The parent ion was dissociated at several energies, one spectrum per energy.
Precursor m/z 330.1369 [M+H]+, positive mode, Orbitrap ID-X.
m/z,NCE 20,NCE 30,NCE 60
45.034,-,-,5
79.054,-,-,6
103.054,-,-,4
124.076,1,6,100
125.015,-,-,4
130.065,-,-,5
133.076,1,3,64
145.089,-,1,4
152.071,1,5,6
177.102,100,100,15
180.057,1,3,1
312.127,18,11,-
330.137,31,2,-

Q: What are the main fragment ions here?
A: 312.127 C18H19ClN3+, 177.102 C10H13N2O+, 133.076 C8H9N2+
Q: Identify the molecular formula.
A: C18H20ClN3O
Q: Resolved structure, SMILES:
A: CCc1ccnc(C(=O)N2CCNC(c3ccc(Cl)cc3)C2)c1
